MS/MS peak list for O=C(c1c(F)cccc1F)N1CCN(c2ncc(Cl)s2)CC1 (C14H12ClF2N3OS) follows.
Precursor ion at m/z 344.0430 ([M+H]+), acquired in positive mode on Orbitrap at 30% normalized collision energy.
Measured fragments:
strong (>30%): 141.0146 [C7H3F2O+]
medium (5-30%): 344.0426 [C14H13ClF2N3OS+] 184.0569 [C9H8F2NO+]
